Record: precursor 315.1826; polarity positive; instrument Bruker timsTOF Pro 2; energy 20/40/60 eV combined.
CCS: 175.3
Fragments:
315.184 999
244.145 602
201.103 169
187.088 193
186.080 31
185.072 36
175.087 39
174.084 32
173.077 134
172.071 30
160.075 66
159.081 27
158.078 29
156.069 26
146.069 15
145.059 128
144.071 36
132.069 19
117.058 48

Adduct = [M+H]+
Neutral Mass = 314.1743
Precursor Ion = C17H23N4O2+
Fragments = 244.145 C14H18N3O+; 201.103 C12H13N2O+; 187.088 C11H11N2O+; 185.072 C11H9N2O+; 175.087 C10H11N2O+; 160.075 C10H10NO+; 144.071 C9H8N2+; 117.058 C8H7N+
Formula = C17H22N4O2
Rdbe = 9
Groups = methoxy; aniline nitrogen; urea; benzene ring; pyridine; piperazine
Smiles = CCNC(=O)N1CCN(c2ccnc3ccc(OC)cc23)CC1
